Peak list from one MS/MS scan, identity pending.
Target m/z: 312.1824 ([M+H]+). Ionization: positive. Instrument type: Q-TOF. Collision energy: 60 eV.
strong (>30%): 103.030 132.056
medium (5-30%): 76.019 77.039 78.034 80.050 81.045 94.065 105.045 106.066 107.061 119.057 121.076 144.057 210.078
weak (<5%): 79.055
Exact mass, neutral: 311.1746. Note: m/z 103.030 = C6H3N2+. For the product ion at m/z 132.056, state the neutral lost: C10H16N2O. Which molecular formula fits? C17H21N5O. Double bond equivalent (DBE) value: 10. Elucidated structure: CC(C)n1cc(C2CN(c3cccc(C#N)n3)CC2CO)cn1.
